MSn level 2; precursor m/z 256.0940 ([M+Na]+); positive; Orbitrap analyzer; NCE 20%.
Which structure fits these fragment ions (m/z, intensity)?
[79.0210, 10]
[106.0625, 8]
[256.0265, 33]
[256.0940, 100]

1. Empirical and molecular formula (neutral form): C13H15NO3
2. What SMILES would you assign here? CC1(C(=O)O)CCCN1C(=O)c1ccccc1
